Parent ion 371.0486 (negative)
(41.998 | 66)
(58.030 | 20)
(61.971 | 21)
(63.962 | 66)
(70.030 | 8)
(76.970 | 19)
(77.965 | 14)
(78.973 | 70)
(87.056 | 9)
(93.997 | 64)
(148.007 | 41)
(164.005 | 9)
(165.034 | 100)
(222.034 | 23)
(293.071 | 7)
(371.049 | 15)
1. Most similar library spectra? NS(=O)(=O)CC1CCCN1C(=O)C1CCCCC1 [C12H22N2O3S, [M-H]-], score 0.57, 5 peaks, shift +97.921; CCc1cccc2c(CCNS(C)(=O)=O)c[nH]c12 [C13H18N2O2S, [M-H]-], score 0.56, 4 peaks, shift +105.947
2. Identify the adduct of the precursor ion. [M-H]-
3. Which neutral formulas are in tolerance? C13H16N4O5S2 (-0.9 ppm), C12H14FN6O3PS (-3.0 ppm), C19H11F3N2OS (+3.9 ppm); 91 CHNOPSFCl formulas within 5 ppm
4. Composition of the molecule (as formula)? C13H16N4O5S2
5. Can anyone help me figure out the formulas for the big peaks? 165.034 C4H9N2O3S-; 78.973 HNO2S-; 63.962 O2S-
6. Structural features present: amide; sulfonamide; thiophene
7. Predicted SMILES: s1ccc(-c2noc(CCC(=O)NCCC(=O)NS(C)(=O)=O)n2)c1
8. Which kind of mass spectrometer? Orbitrap ID-X, MSn scans merged into one pseudo-MS2
9. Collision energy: stepped or merged NCE 20/30/40/60
